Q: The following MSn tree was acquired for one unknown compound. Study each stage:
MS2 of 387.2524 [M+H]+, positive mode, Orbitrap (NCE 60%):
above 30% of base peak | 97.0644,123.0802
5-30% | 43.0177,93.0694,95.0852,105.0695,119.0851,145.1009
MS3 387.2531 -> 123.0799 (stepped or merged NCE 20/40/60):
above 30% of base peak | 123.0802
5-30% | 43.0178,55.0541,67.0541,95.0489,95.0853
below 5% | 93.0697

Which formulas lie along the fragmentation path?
C24H35O4+ -(C16H24O3)-> C8H11O+
Q: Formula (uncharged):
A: C24H34O4
Q: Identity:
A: Medroxyprogesterone Acetate,(S)
Q: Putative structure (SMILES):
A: CC(=O)OC1(C(C)=O)CCC2C3CC(C)C4=CC(=O)CCC4(C)C3CCC21C
